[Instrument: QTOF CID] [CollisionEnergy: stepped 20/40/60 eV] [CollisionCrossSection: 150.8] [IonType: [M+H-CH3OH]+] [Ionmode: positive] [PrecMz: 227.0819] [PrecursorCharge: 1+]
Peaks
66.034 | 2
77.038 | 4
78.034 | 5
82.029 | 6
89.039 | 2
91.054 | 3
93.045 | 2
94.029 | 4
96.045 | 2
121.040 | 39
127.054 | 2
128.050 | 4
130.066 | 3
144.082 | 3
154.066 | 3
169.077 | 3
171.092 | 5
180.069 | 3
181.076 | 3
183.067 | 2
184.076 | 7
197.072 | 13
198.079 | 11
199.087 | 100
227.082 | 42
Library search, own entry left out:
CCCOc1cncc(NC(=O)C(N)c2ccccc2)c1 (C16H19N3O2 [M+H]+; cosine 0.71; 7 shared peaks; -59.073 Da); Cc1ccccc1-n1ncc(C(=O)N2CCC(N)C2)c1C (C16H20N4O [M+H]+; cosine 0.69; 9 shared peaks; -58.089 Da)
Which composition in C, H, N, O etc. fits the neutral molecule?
C14H14N2O3
Write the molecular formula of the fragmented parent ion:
C13H11N2O2+
Substructures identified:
amide, methoxy, benzene ring, pyridine
Tentative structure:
c1nccc(O)c1NC(=O)C(OC)c1ccccc1
